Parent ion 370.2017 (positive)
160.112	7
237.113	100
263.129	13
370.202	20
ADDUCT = [M+H]+
CANDIDATE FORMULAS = C13H29FN5O4P (+0.8 ppm), C22H27NO4 (+1.1 ppm), C16H33Cl2N3O2 (-1.5 ppm), C23H23N5 (-2.5 ppm); 20 CHNOPSFCl formulas within 5 ppm
FORMULA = C23H23N5
FRAGMENTS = 263.129 C16H15N4+, 237.113 C14H13N4+, 160.112 C11H14N+
SMILES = Cc1ccccc1N1CCN(c2nccn3nc(-c4ccccc4)cc23)CC1
NAME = 1-(2-METHYLPHENYL)-4-{2-PHENYLPYRAZOLO[1,5-A]PYRAZIN-4-YL}PIPERAZINE
INSTRUMENT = Orbitrap ID-X
COLLISION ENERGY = NCE 30
